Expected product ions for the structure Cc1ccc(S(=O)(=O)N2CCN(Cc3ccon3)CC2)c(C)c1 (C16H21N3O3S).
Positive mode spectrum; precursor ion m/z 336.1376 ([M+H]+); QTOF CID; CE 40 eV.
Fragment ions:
peak_list = [(83.037, 36, "C4H5NO+"), (83.061, 19, "C4H7N2+"), (84.068, 26, "C4H8N2+"), (85.076, 48, "C4H9N2+"), (97.076, 87, "C5H9N2+"), (99.092, 13, "C5H11N2+"), (105.070, 31, "C8H9+"), (121.076, 13, "C7H9N2+"), (125.071, 34, "C6H9N2O+"), (267.117, 100, "C13H19N2O2S+")]
